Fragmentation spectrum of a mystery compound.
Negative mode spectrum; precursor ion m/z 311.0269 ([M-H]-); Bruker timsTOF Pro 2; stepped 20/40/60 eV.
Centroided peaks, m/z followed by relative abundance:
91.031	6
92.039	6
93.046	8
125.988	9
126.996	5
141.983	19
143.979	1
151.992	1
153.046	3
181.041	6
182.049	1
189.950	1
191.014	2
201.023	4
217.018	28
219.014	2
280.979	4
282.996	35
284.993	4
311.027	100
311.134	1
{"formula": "C13H13ClN2O3S", "smiles": "CCOc1ccc(Cl)cc1S(=O)(=O)Nc1cccnc1", "name": "5-chloro-2-ethoxy-N-(pyridin-3-yl)benzene-1-sulfonamide"}
